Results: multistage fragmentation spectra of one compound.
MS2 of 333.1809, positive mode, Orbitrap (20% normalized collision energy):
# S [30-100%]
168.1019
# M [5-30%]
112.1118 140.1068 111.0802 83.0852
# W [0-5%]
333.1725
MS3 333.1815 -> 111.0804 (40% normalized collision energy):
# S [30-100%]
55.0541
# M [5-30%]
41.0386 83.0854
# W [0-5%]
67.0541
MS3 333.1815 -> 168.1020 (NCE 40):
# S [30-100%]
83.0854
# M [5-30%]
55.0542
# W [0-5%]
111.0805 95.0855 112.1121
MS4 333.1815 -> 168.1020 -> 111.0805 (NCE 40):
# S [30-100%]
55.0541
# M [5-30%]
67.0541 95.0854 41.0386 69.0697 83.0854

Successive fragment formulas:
C18H25N2O4+ -(C11H14N2O3)-> C7H11O+
C18H25N2O4+ -(C9H11NO2)-> C9H14NO2+ -(C2H3NO)-> C7H11O+
Selected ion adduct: [M+H]+. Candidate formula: C18H24N2O4. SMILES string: COC(=O)c1ccc(NC(=O)CNC(=O)C2CCCCC2)c(C)c1.
